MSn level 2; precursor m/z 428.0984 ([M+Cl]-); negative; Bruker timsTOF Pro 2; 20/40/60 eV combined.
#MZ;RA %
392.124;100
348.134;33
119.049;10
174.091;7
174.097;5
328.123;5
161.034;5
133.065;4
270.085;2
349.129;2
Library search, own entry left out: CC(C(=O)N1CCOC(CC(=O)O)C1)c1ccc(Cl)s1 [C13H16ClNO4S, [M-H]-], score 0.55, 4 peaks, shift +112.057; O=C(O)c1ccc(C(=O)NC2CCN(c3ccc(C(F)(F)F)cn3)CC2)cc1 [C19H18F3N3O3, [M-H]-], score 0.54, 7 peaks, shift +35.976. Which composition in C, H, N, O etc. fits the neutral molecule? C19H18F3N3O3. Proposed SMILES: O=C(O)c1cccc(C(=O)NC2CCN(c3ccc(C(F)(F)F)cn3)CC2)c1. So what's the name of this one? 3-({1-[5-(trifluoromethyl)pyridin-2-yl]piperidin-4-yl}carbamoyl)benzoic acid.
